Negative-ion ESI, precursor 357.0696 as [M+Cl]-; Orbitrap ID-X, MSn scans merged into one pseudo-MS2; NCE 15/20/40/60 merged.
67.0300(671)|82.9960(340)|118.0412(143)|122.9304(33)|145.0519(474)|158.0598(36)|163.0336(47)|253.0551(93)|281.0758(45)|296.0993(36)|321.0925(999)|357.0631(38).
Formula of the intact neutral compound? C16H14N6S. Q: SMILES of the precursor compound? c1cnc2ncnc(NCC(c3ccsc3)n3cccn3)c2c1.
